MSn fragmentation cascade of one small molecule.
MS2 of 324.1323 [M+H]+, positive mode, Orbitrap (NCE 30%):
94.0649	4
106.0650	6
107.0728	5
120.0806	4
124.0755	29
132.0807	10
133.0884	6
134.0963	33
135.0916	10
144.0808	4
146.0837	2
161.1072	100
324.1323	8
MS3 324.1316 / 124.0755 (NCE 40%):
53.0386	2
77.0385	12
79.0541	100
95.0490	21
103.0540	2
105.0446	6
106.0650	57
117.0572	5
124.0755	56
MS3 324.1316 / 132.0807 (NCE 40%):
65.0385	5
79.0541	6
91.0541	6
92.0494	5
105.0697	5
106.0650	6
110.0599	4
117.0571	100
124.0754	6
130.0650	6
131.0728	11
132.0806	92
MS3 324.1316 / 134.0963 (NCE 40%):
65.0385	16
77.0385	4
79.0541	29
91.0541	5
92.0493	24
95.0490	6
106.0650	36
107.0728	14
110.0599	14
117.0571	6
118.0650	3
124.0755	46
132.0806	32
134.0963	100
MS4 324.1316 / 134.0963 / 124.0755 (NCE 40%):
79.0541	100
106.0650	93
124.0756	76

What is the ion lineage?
C16H17F3N3O+, minus C7H7F3N2O gives C9H10N+
C16H17F3N3O+, minus C7H5F3N2O gives C9H12N+
formula	C16H16F3N3O
smiles	C(F)(F)(F)c1cc(OC2CN(Cc3cccc(C)n3)C2)ccn1
